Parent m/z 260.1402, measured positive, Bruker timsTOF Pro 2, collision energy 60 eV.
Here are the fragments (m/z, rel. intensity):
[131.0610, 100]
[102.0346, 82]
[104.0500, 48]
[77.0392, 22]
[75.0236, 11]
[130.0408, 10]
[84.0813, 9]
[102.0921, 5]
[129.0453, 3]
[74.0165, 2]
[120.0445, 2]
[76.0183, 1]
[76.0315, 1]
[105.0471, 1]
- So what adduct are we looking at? [M+H]+
- Formula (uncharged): C14H17N3O2
- Compound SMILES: c1cc(C#N)ccc1NCC(=O)N1CCCC1CO
